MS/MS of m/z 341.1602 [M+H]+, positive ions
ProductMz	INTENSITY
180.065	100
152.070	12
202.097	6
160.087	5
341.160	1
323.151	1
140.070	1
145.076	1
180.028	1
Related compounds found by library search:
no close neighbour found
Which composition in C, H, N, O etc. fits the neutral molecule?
C18H20N4O3
Assign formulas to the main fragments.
202.097 C11H12N3O+, 180.065 C9H10NO3+, 152.070 C8H10NO2+
Unsaturation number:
11
Structure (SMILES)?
COc1cn(CC(=O)NCc2nc3ccccc3n2C)c(C)cc1=O
Instrument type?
Orbitrap ID-X
Collision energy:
NCE 30%
